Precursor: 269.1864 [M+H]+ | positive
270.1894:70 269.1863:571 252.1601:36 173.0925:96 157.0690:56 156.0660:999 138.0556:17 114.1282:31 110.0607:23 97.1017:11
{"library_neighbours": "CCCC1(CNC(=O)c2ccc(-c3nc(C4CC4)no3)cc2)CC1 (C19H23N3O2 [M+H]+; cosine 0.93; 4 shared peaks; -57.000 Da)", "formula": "C14H24N2O3", "fragments": "252.1601 C14H22NO3+, 173.0925 C7H13N2O3+, 156.0660 C7H10NO3+, 114.1282 C7H16N+", "neutral_losses": "H3N (ammonia) to 252.1601", "smiles": "O=C(O)C1CC1C(=O)NCCNC1CCCCCC1", "instrument": "Bruker timsTOF Pro 2", "collision_energy": "20 eV", "ccs": "171.7"}
